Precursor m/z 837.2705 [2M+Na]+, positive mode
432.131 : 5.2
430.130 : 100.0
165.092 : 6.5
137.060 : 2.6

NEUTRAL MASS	407.1403
FORMULA	C20H25NO6S
FRAGMENTS	430.130 C20H25NNaO6S+; 165.092 C10H13O2+
GROUPS	methoxy, sulfonamide, benzene ring
SMILES	CCOc1ccc(CN(CC)S(=O)(=O)c2ccc3c(c2)OCCO3)cc1OC
INSTRUMENT	Bruker timsTOF Pro 2
COLLISION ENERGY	60 eV
CCS	277.5
